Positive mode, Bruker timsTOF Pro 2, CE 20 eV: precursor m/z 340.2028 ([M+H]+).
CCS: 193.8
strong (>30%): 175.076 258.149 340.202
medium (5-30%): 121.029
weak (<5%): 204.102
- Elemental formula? C20H25N3O2
- Molecular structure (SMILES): Cc1nccn1C1CCCN(C(=O)c2ccc(OCC3CC3)cc2)C1
